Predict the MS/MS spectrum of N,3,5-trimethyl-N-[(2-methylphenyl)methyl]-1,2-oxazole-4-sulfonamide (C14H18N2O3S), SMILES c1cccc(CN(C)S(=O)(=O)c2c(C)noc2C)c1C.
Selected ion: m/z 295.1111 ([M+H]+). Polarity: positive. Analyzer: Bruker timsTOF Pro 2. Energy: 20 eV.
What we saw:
Dominant (above 30% of base peak):
105.070 [C8H9+]; 160.006 [C5H6NO3S+]; 203.049 [C7H11N2O3S+]; 295.111 [C14H19N2O3S+]
Intermediate (5-30%):
134.096 [C9H12N+]; 205.047
Minor (below 5%):
189.034; 202.123
